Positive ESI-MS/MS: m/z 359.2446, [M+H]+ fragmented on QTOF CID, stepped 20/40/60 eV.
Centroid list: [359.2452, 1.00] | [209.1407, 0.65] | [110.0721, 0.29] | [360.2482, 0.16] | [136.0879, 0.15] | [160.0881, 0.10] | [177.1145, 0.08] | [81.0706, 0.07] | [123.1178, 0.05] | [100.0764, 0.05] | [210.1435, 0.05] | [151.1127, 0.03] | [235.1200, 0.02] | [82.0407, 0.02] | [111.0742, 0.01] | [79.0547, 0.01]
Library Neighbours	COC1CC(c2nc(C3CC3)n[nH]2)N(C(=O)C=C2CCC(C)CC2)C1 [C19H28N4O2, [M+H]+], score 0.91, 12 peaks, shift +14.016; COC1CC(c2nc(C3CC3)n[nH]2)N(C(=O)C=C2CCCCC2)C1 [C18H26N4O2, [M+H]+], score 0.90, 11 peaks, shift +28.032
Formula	C20H30N4O2
Rdbe	8
Smiles	COC1CC(c2nc(C3CC3)n[nH]2)N(C(=O)C=C2CCC(C)(C)CC2)C1
